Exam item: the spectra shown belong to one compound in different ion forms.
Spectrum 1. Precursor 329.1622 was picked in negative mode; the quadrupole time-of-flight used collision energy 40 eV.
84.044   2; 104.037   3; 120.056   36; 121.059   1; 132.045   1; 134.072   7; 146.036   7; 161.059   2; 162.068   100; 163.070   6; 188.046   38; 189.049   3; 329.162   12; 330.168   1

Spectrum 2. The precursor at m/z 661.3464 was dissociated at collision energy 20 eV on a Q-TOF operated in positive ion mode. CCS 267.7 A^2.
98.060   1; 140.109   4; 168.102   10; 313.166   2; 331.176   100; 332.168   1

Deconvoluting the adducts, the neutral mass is 330.1695 from 329.1622 as [M-H]-; 330.1696 from 661.3464 as [2M+H]+.
FORMULA: C17H22N4O3
FRAGMENTS: from the [2M+H]+ precursor, 331.176 C17H23N4O3+, 168.102 C9H14NO2+, 140.109 C8H14NO+
SMILES: Cc1ccc(-c2cc(NC(=O)C(C(C)C)N3CCCC3=O)[nH]n2)o1
